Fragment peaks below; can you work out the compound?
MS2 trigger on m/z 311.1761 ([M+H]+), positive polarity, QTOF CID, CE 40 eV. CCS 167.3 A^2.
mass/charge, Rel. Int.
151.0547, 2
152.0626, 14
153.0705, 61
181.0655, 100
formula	C19H22N2O2
smiles	CN(C)C1CN(C(=O)c2ccccc2-c2ccccc2)CC1O
